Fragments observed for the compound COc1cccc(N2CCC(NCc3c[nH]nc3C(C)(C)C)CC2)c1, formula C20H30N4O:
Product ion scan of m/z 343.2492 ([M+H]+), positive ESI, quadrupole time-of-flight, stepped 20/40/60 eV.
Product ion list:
83.0608	40	C4H7N2+
95.0608	184	C5H7N2+
109.0765	26	C6H9N2+
121.0758	36	C7H9N2+
122.0841	449	C7H10N2+
134.0605	29	C8H8NO+
136.0763	138	C8H10NO+
137.1077	999	C8H13N2+
148.0758	25	C9H10NO+
162.0919	38	C10H12NO+
175.1002	25	C9H11N4+
190.1229	607	C12H16NO+
207.1498	749	C12H19N2O+
343.2508	23	C20H31N4O+
